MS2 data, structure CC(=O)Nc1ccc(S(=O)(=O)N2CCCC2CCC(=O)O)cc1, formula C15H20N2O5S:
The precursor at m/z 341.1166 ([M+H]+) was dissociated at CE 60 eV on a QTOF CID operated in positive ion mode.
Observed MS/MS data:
Abundant: 65.039 [C5H5+]; 92.050 [C6H6N+]; 93.034 [C6H5O+]; 108.045 [C6H6NO+]; 134.061 [C8H8NO+]. Less abundant: 77.039 [C6H5+]; 79.054 [C6H7+]; 80.051 [C5H6N+]; 81.071 [C6H9+]; 106.066 [C7H8N+]; 108.080 [C7H10N+]; 126.091 [C7H12NO+].
